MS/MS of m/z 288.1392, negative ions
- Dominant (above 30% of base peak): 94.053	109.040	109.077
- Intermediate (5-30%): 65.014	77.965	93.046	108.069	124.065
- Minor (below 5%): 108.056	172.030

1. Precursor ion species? [M-H]-
2. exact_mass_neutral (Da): 289.1460
3. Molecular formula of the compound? C12H23N3O3S
4. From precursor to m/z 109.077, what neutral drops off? C6H13NO3S
5. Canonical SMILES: CCC(O)(CC)CNS(=O)(=O)c1c[nH]c(C(C)C)n1
6. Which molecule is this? 3-{[2-(propan-2-yl)-1H-imidazole-4-sulfonamido]methyl}pentan-3-ol
7. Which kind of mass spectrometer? Bruker timsTOF Pro 2
8. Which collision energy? 60 eV
9. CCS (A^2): 175.2
